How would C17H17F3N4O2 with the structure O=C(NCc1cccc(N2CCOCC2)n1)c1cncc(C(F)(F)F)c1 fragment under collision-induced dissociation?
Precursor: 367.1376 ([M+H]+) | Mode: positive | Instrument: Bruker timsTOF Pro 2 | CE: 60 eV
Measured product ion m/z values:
strong (>30%): 146.0217 133.0763 120.0708 106.0655 132.0692 92.0500 93.0575 177.1022
CCS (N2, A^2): 185.1
